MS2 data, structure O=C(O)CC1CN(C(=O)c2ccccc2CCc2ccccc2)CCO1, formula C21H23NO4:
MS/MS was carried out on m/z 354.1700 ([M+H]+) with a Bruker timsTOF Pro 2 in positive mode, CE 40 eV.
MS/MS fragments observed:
Mass	103.055	131.050	209.097	191.086	194.073	181.102	179.086	91.055	166.078
Rel. Int.	100	70	17	9	6	6	4	3	3
ann	C8H7+	C9H7O+	C15H13O+	C15H11+	-	C14H13+	C14H11+	C7H7+	-
Collision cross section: 178.6
